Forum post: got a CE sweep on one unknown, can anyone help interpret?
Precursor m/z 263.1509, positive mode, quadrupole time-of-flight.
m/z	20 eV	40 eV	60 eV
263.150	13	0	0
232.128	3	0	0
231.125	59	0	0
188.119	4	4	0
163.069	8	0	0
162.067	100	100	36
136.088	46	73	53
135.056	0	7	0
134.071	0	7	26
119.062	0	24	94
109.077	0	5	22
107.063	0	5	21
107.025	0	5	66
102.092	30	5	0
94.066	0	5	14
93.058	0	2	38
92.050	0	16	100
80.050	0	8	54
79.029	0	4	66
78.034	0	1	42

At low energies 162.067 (C8H8N3O+) dominates the spectrum; 92.050 (C6H6N+) does so at high energies.
Question: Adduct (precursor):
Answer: [M+H-CH3OH]+
Question: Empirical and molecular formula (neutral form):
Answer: C14H22N4O3
Question: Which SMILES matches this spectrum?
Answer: CCC(NC(=O)Nc1ccc(C2CC2)nn1)C(OC)OC
